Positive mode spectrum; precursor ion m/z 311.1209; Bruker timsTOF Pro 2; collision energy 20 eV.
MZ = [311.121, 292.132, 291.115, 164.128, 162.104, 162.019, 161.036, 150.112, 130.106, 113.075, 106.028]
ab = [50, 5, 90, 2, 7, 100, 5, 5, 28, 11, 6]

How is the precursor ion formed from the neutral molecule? [M+H]+
Identify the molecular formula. C15H16F2N2O3
Major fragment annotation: 291.115 C15H16FN2O3+, 162.019 C8H4NO3+, 113.075 C7H10F+, 106.028 C6H4NO+
Losses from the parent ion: FH (hydrogen fluoride) to 291.115
rdbe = 8
Proposed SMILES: O=C(NCC1CCC(F)(F)CC1)c1cccc2oc(=O)[nH]c12
